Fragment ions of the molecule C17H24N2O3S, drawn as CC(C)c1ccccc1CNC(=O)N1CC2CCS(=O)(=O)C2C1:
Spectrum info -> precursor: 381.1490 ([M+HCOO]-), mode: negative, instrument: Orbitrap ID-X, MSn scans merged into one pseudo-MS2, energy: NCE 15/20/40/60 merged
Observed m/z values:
44.9978: 100, 63.9622: 11, 160.0436: 14, 335.1434: 10
